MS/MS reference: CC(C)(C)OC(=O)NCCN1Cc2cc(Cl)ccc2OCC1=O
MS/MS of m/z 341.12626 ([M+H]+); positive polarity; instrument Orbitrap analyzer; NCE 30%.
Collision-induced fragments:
**HIGH (over 30%)** 224.04727 [C11H11ClNO2+]
**MID (5 to 30%)** 214.13402, 241.07370 [C11H14ClN2O2+]
